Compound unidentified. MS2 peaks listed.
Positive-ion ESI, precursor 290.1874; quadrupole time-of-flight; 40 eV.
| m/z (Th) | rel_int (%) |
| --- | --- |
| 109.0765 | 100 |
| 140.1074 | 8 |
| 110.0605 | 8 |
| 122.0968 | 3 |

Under [M+H]+, neutral M equals 290.1874 - 1.0073 = 289.1801 Da.
Filtering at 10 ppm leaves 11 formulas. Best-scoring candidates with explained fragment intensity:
C13H24FN3O3 -0.2 ppm, 100%
C9H23N9S +1.4 ppm, 87%
C16H23N3O2 +3.8 ppm, 100%
C13H27N3O2S -7.9 ppm, 100%
C9H20FN9O +9.1 ppm, 100%
Candidate C16H23N3O2 preferred (+3.8 ppm, RDBE 7); candidates such as C13H24FN3O3 achieve the same coverage only with more heteroatom kinds.
So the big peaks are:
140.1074 C8H14NO+, loss of C8H10N2O
122.0968 C8H12N+, loss of C8H12N2O2
110.0605 C6H8NO+, loss of C10H16N2O
109.0765 C6H9N2+, loss of C10H15NO2
Annotated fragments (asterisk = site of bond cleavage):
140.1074 *CC1CCN(C(C)=O)CC1
110.0605 *C(=O)N1CCC(*)CC1
109.0765 *Nc1ccncc1C
The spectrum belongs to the C16H23N3O2 compound CC(=O)N1CCC(CCC(=O)Nc2ccncc2C)CC1.
